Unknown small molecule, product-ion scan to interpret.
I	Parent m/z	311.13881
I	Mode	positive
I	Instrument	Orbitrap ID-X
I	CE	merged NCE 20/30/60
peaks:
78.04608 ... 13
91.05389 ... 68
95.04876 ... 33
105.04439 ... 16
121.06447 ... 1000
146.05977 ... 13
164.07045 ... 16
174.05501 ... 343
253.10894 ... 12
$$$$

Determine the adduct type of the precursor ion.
[M+H]+
Q: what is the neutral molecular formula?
C18H18N2O3
SMILES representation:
COc1ccc(CNC(=O)c2ccc3c(c2)CC(=O)N3C)cc1
Known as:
N-[(4-METHOXYPHENYL)METHYL]-1-METHYL-2-OXO-2,3-DIHYDRO-1H-INDOLE-5-CARBOXAMIDE
